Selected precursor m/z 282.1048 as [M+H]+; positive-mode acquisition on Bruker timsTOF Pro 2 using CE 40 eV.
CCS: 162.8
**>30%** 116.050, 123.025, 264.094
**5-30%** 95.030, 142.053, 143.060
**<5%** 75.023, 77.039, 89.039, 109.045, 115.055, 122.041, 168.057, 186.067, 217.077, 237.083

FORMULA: C16H12FN3O
SMILES: O=C(Nc1ccn(-c2ccccc2)n1)c1ccccc1F
